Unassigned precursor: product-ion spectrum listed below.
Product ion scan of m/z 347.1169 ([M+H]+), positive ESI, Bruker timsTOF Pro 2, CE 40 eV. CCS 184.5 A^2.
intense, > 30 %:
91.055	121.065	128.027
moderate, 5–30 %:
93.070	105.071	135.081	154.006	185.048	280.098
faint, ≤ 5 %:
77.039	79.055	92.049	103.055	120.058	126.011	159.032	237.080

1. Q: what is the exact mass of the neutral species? 346.1084
2. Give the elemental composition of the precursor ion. C18H20ClN2O3+
3. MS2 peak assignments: 185.048 C8H10ClN2O+, 154.006 C7H5ClNO+, 135.081 C9H11O+, 128.027 C6H7ClN+, 121.065 C8H9O+, 105.071 C8H9+, 93.070 C7H9+, 91.055 C7H7+
4. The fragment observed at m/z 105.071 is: C8H9+
5. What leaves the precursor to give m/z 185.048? C10H10O2
6. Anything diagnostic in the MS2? 91.055 = benzyl/tropylium, 77.039 = phenyl
7. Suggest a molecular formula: C18H19ClN2O3
8. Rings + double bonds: 10
9. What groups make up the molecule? amide, methoxy, benzene ring, aryl chloride
10. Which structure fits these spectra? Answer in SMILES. CNC(=O)c1ccc(Cl)c(NC(=O)CCc2ccccc2OC)c1
